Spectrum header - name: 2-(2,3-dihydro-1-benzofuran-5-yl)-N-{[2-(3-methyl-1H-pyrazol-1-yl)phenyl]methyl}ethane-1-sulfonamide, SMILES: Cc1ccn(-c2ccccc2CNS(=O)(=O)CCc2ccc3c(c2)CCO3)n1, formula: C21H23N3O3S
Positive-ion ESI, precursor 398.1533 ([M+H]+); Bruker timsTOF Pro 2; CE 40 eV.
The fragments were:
<pre>
[91.054,3%] = C7H7+
[118.066,3%]
[119.086,3%] = C9H11+
[130.066,9%]
[144.082,18%]
[147.081,39%] = C10H11O+
[154.066,11%] = C11H8N+
[156.069,11%]
[171.092,100%] = C11H11N2+
</pre>
Collision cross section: 185.9
